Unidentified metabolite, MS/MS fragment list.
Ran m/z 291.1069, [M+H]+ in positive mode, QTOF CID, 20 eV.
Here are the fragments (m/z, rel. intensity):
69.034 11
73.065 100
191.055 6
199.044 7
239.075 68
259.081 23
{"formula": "C11H13F3N4O2", "rdbe": "6", "smiles": "COC(C)(C)c1nc(-c2cn(C)nc2C(F)(F)F)no1"}
